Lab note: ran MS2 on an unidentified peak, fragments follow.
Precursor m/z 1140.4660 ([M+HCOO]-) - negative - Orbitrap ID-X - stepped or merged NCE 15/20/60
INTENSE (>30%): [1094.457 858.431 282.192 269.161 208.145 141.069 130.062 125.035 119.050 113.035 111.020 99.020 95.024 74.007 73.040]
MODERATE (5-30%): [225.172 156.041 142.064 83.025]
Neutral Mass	1095.4670
Fragments	1094.457 C54H68N11O10S2-; 125.035 C5H5N2O2-
Formula	C54H69N11O10S2
Rdbe	26
Class	Carboxylic acids and derivatives / Amino acids, peptides, and analogues
Smiles	CC(C)C1NC(=O)C(CCCCN)NC(=O)C(Cc2c[nH]c3ccccc23)NC(=O)C(Cc2ccc(O)cc2)NC(=O)C(NC(=O)C(N)Cc2ccc3ccccc3c2)CSSCC(C(=O)NC(C(N)=O)C(C)O)NC1=O
Name	Lanreotide
